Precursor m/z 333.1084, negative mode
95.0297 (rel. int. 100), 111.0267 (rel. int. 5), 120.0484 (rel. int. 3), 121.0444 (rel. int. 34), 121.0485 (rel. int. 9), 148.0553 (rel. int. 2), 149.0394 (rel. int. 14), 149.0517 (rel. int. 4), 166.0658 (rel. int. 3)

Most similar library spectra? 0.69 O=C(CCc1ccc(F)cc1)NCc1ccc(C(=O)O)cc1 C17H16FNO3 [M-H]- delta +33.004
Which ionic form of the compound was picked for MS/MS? [M-H]-
What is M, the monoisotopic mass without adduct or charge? 334.1151
Neutral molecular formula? C17H19FN2O2S
Substructure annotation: amide; benzene ring; thiophene; aryl fluoride
Structure, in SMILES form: Cc1cc(C(=O)NCC(Cc2ccc(F)cc2)C(N)=O)c(C)s1
MS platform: Bruker timsTOF Pro 2
Which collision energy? 60 eV
CCS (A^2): 181.7
